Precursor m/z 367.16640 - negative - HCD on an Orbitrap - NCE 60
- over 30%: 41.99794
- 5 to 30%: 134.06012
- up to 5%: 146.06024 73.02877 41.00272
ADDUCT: [M-H]-
FORMULA: C21H24N2O4
PRECURSOR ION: C21H23N2O4-
FRAGMENTS: 41.99794 CNO-, 41.00272 C2HO-
CLASS: Hybrid peptides
SMILES: O=C(NCCC(=O)OC)C(Cc1ccccc1)NC(=O)c1ccc(C)cc1
